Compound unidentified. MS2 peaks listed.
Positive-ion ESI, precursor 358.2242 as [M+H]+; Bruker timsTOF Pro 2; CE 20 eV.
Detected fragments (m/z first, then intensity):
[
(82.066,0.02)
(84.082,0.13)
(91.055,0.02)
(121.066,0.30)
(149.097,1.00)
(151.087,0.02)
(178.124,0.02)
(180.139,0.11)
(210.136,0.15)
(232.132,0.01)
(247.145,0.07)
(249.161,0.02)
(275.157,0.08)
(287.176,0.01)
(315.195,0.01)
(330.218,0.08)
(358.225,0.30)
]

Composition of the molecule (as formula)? C19H27N5O2. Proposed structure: COc1ccccc1CC(C)N(C)C(=O)c1cn(C2CCNCC2)nn1.
